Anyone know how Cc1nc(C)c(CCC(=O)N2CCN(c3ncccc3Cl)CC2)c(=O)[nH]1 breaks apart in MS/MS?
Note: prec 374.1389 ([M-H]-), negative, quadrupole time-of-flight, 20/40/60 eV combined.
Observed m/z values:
   ProductMz           RA        label
======================================
     123.057            3     C6H7N2O-
     127.007            7    C5H4ClN2-
     135.056            9     C7H7N2O-
     149.072           33     C8H9N2O-
     162.044           23
     177.068           74    C9H9N2O2-
     196.064           13   C9H11ClN3-
     374.140          100 C18H21ClN5O2-
Ion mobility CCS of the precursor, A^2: 190.1
